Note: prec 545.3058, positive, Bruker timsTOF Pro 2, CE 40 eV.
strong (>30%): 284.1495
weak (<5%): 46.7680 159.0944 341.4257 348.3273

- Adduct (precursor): [2M+Na]+
- MONOISOTOPIC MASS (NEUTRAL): 261.1590
- Anyone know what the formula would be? C13H19N5O
- What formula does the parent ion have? C26H38N10NaO2+
